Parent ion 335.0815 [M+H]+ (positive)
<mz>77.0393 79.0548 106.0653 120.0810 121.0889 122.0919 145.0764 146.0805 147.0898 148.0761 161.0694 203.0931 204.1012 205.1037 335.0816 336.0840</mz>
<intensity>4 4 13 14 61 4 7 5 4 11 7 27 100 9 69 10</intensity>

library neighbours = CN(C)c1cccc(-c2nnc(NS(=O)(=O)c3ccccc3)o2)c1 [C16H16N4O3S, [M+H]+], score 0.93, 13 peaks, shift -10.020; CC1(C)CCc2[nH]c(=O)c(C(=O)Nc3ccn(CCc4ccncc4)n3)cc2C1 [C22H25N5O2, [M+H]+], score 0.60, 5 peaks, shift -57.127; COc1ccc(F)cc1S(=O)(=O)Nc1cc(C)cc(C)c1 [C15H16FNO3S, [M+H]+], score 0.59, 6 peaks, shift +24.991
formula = C14H14N4O4S
fragments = 203.0931 C10H11N4O+; 121.0889 C8H11N+; 120.0810 C8H10N+; 106.0653 C7H8N+; 79.0548 C6H7+
rdbe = 10
groups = aniline nitrogen; sulfonamide; benzene ring; furan
smiles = CN(C)c1cccc(-c2nnc(NS(=O)(=O)c3ccoc3)o2)c1
instrument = Bruker timsTOF Pro 2
collision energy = 20/40/60 eV combined
ccs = 189.2
